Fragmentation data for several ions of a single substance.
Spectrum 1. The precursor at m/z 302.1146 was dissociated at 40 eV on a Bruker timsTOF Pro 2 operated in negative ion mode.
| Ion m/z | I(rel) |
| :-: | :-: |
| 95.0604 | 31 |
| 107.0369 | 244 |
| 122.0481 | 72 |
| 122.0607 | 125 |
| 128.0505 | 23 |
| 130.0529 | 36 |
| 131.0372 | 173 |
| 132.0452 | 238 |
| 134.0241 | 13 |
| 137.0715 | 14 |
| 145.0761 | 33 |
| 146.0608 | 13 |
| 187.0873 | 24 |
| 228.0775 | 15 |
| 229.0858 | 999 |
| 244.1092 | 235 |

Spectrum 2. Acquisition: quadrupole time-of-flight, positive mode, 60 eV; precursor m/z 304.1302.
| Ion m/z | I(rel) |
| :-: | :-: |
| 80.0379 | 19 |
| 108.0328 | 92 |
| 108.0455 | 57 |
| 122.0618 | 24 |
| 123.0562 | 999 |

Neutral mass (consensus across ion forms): 303.1219 from 302.1146 as [M-H]-; 303.1229 from 304.1302 as [M+H]+
1. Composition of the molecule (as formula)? C15H17N3O4
2. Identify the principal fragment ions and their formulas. from the [M+H]+ precursor, 123.0562 C6H7N2O+; 108.0455 C6H6NO+; 108.0328 C5H4N2O+
3. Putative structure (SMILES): CCc1cc(C(=O)N(C)c2ccc(OCC(=O)O)cc2)n[nH]1
